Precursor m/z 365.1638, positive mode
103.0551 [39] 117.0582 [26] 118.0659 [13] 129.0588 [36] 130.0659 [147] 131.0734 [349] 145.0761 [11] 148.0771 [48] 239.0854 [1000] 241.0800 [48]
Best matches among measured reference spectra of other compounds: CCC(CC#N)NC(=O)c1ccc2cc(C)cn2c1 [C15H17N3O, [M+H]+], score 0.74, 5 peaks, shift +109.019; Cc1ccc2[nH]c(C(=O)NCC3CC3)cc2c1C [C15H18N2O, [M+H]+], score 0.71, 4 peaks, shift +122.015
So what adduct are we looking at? [M+H]+
Neutral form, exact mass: 364.1569
Deduce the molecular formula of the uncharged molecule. C17H24N4O3S
Which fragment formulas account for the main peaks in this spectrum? 239.0854 C11H15N2O2S+, 131.0734 C9H9N+, 130.0659 C9H8N+
Structure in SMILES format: CCCCc1noc(CN2CCc3ccc(S(=O)(=O)NCC)cc32)n1
Which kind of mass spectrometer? Bruker timsTOF Pro 2
CE: stepped 20/40/60 eV
Collision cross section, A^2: 182.2
